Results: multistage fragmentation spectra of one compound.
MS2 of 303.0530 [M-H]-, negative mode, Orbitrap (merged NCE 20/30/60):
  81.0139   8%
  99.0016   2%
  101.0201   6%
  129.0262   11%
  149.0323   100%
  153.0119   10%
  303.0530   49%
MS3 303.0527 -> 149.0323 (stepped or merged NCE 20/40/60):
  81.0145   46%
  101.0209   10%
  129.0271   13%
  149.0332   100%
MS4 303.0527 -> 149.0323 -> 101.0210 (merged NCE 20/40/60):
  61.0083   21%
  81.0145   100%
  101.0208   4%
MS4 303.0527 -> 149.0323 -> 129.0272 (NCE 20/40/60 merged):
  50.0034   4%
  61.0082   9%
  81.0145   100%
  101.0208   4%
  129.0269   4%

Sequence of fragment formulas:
C11H10F3N4OS- -(C6H6N2OS)-> C5H4F3N2- -(FHN2)-> C5H3F2-
C11H10F3N4OS- -(C6H6N2OS)-> C5H4F3N2- -(FH)-> C5H3F2N2-
{"formula": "C11H11F3N4OS", "smiles": "Cc1cc(C(F)(F)F)nn1CCC(=O)Nc1nccs1", "name": "3-[5-methyl-3-(trifluoromethyl)-1H-pyrazol-1-yl]-N-(1,3-thiazol-2-yl)propanamide"}
